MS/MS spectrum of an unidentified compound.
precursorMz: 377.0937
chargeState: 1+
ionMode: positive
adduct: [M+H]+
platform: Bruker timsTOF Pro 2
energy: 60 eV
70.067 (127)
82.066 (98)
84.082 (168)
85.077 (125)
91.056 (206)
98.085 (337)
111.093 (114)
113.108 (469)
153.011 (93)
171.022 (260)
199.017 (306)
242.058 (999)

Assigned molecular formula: C15H21ClN2O5S. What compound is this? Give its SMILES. CC1CN(CCOc2ccc(C(=O)O)cc2Cl)CCN1S(C)(=O)=O. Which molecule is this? 3-chloro-4-{2-[(3R)-4-methanesulfonyl-3-methylpiperazin-1-yl]ethoxy}benzoic acid.
